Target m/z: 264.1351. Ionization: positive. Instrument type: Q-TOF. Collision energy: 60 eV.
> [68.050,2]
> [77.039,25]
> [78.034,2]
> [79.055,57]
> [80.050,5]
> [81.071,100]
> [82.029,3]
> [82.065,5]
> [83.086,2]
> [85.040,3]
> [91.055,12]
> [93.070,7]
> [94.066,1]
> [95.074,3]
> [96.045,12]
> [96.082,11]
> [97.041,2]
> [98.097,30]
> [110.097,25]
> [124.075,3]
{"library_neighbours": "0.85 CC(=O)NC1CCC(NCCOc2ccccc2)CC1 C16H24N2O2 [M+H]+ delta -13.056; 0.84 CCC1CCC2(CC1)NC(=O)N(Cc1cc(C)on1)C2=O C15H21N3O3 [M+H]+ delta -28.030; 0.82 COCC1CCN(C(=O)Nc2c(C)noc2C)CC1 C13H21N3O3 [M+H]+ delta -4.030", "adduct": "[M+H]+", "formula": "C13H17N3O3", "fragments": "110.097 C7H12N+, 98.097 C6H12N+, 81.071 C6H9+, 79.055 C6H7+, 77.039 C6H5+", "groups": "imide, urea", "name": "3-[(5-methyl-1,2-oxazol-3-yl)methyl]-1,3-diazaspiro[4.5]decane-2,4-dione", "smiles": "Cc1cc(CN2C(=O)NC3(CCCCC3)C2=O)no1"}
